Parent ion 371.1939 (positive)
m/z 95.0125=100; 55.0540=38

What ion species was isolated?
[M+Na]+
Empirical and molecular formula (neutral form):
C19H28N2O4
Precursor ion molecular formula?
C19H28N2NaO4+
Peak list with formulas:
95.0125 C5H3O2+, 55.0540 C4H7+
Write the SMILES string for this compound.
c1c(COCC(=O)N2CC(C)(C)OC3(CC4CCC3C4)C2)noc1C
Instrument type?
Orbitrap ID-X
Which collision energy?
NCE 60
